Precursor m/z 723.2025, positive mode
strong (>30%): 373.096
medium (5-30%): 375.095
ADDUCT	[2M+Na]+
FORMULA	C16H14N8S
FRAGMENTS	373.096 C16H14N8NaS+
INSTRUMENT	Bruker timsTOF Pro 2
COLLISION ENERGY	20 eV
CCS	262.1
